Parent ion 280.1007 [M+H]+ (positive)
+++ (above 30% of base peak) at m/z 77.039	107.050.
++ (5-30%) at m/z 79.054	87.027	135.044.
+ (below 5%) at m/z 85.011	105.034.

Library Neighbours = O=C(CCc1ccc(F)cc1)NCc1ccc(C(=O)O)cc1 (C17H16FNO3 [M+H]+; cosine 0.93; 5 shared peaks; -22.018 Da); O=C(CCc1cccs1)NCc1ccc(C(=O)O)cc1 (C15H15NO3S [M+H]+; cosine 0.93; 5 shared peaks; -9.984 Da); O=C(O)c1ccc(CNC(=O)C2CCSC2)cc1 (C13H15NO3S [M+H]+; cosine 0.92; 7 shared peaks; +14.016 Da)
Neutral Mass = 279.0929
Formula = C14H17NO3S
Diagnostic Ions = 105.034 = benzoyl, 77.039 = phenyl
Groups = carboxylic acid; amide; thioether; benzene ring
Smiles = CN(Cc1ccc(C(=O)O)cc1)C(=O)C1CCSC1
Instrument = Bruker timsTOF Pro 2
Collision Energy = 60 eV
Ccs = 165.7
